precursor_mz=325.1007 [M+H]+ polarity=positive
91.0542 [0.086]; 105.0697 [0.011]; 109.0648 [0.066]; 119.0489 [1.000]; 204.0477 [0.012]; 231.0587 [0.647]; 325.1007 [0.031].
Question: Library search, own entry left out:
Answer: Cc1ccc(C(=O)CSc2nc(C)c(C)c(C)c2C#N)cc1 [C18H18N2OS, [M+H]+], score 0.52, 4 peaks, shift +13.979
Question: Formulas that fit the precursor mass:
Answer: C18H16N2O2S (+0.5 ppm), C16H18FO4P (+2.3 ppm), C12H22Cl2N4S (-2.5 ppm); 38 CHNOPSFCl formulas within 5 ppm
Question: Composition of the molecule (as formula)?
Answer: C18H16N2O2S
Question: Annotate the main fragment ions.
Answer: 231.0587 C12H11N2OS+; 119.0489 C8H7O+; 109.0648 C7H9O+; 91.0542 C7H7+
Question: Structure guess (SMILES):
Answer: Cc1ccc(C(=O)Nc2nc(COc3ccccc3)cs2)cc1
Question: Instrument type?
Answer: Orbitrap ID-X
Question: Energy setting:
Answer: merged NCE 15/20/30/60
